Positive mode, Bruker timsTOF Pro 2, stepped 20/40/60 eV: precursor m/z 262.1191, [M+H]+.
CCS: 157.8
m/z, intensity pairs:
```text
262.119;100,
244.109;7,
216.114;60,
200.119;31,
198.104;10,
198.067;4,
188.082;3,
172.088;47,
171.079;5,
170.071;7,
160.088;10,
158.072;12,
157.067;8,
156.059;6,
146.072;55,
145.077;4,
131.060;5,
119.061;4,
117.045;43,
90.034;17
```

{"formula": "C13H15N3O3", "smiles": "Cc1nc(N2CCCC(O)(C(=O)O)C2)ccc1C#N", "name": "1-(5-cyano-6-methylpyridin-2-yl)-3-hydroxypiperidine-3-carboxylic acid"}
